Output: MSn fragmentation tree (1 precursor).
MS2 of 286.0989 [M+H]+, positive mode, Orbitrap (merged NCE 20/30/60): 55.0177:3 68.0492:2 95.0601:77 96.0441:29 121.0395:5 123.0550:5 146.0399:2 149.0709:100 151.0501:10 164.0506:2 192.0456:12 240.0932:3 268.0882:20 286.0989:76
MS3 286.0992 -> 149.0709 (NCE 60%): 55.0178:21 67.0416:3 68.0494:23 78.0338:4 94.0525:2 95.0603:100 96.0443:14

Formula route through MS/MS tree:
C15H13FN3O2+ -(C7H4FNO)-> C8H9N2O+
Question: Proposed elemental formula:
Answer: C15H12FN3O2
Question: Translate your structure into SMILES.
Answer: O=C(Nc1cccnc1)C1CC(c2ccc(F)cc2)=NO1
